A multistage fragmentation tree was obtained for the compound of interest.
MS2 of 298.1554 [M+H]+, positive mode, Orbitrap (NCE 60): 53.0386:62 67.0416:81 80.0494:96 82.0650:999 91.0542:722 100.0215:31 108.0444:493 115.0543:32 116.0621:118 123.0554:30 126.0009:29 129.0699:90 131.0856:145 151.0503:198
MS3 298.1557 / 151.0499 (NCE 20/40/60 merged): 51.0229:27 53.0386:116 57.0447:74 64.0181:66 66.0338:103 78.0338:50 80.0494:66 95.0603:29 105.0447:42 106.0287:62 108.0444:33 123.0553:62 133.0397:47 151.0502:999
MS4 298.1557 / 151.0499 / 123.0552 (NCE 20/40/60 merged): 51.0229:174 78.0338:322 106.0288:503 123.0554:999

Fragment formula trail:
C17H20N3O2+, minus C10H13N gives C7H7N2O2+, minus CO gives C6H7N2O+
Formula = C17H19N3O2
Smiles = Cn1cc(C(N)=O)cc1C(=O)NCC1CC1c1ccccc1
